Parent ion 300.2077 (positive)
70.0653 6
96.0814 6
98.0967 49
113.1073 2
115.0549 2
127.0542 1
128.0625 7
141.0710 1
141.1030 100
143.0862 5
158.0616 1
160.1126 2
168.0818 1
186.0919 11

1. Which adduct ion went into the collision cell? [M+H]+
2. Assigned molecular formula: C18H25N3O
3. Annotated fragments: 186.0919 C12H12NO+; 143.0862 C11H11+; 141.1030 C7H13N2O+; 128.0625 C10H8+; 98.0967 C6H12N+; 96.0814 C6H10N+; 70.0653 C4H8N+
4. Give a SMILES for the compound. CN1CCCC1CNC(=O)N1CCC=C(c2ccccc2)C1
5. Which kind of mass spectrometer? Bruker timsTOF Pro 2
6. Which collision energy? 40 eV
7. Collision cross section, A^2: 179.2
